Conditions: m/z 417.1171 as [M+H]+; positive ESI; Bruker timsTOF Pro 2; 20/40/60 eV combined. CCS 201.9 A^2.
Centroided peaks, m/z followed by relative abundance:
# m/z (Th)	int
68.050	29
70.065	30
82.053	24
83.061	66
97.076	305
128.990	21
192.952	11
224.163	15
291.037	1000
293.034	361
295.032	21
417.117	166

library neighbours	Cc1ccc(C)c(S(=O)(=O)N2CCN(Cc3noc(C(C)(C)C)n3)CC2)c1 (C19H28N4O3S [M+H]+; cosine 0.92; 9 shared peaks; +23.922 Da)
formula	C17H22ClFN4O3S
fragments	291.037 C11H13ClFN2O2S+; 97.076 C5H9N2+; 83.061 C4H7N2+
rdbe	8
smiles	CC(C)(C)c1nc(CN2CCN(S(=O)(=O)c3ccc(F)c(Cl)c3)CC2)no1
